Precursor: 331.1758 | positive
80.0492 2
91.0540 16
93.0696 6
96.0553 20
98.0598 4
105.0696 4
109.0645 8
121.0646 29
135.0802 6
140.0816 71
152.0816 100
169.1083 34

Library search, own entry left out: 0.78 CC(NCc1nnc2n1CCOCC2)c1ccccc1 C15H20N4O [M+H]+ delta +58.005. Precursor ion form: [M+H]+. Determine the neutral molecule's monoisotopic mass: 330.1692. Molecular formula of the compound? C17H22N4O3. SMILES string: COc1ccccc1CCC(=O)NCc1nnc2n1CCOCC2. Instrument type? Orbitrap ID-X. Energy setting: 60% (normalized).
